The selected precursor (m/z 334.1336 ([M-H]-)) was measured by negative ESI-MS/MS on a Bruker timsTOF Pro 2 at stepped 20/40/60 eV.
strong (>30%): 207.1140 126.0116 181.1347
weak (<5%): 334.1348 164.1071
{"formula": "C17H22ClN3O2", "fragments": "207.1140 C11H15N2O2-; 181.1347 C10H17N2O-; 126.0116 C6H5ClN-", "groups": "amide, pyridine, aryl chloride", "smiles": "O=C(Cc1ccc(Cl)cn1)NC1(C(=O)NCC2CC2)CCCC1"}
